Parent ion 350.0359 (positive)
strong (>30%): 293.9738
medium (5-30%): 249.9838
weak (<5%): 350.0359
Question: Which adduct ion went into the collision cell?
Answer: [M+H]+
Question: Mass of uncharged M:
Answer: 349.0287
Question: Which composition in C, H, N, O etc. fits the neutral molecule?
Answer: C11H16IN3O2
Question: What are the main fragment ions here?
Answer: 293.9738 C7H9IN3O2+; 249.9838 C6H9IN3+
Question: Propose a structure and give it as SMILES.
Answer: CC(C)(C)OC(=O)N1CCc2nc(I)[nH]c2C1
Question: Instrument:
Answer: Orbitrap ID-X
Question: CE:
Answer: NCE 20
